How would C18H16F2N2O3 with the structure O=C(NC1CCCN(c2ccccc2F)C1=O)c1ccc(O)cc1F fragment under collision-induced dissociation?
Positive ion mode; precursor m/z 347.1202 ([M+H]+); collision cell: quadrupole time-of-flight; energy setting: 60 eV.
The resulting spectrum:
70.065|0.12  83.029|0.36  111.024|0.18  122.040|0.26  124.055|0.05  139.019|1.00  164.088|0.54  191.098|0.05
CCS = 177.4
